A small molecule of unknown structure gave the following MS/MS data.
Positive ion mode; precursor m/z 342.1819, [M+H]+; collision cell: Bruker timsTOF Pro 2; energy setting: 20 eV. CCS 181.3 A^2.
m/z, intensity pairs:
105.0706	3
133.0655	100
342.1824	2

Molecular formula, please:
C19H23N3O3
Best-matching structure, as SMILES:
c1(C(=O)N2CCCC(NC(=O)c3c(C)cccc3C)C2)cc(C)no1
Library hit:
2,6-dimethyl-N-[(3R)-1-(3-methyl-1,2-oxazole-5-carbonyl)piperidin-3-yl]benzamide
